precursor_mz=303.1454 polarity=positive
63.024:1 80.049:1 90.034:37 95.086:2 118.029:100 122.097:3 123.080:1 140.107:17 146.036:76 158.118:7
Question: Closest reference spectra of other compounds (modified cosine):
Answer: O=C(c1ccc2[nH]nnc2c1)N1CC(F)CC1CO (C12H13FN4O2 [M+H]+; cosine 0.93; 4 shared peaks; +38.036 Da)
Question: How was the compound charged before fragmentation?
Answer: [M+H]+
Question: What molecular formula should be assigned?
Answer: C15H18N4O3
Question: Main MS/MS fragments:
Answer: 146.036 C7H4N3O+; 140.107 C8H14NO+; 90.034 C6H4N+
Question: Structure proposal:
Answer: O=C(O)CCC1CCCCN1C(=O)c1ccc2[nH]nnc2c1
Question: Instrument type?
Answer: Bruker timsTOF Pro 2
Question: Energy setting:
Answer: 40 eV
Question: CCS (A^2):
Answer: 170.9
